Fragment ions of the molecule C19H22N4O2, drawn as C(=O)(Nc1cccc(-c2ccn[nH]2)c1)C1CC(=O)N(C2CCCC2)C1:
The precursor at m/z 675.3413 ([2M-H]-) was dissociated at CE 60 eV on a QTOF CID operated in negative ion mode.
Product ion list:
+ (<5%): 240.081
++ (5-30%): 158.074,212.083,294.160
+++ (>30%): 337.166
Ion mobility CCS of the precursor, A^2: 262.6
